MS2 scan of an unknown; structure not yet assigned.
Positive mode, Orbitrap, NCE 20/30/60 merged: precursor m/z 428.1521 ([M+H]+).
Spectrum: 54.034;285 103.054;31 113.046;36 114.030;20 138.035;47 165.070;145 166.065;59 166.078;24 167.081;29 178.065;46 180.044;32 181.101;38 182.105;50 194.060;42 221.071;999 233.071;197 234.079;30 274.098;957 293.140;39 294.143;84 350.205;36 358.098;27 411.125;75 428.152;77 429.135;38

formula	C24H18FN5O2
groups	amide, nitrile, benzene ring, pyrazole, aryl fluoride
smiles	C(=O)(Nc1ccc(F)c(C(N)=O)c1)c1cn(CCC#N)nc1-c1cccc2ccccc12
